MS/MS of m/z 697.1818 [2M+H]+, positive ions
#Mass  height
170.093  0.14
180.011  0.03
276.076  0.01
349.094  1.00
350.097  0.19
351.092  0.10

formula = C13H15F3N4O2S
groups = lactam; tertiary amine; piperazine; thiazole; trifluoromethyl
smiles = Cc1nc(C(F)(F)F)c(CN2CCN3C(=O)C(=O)NCC3C2)s1
instrument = Bruker timsTOF Pro 2
collision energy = 40 eV
ccs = 252.2
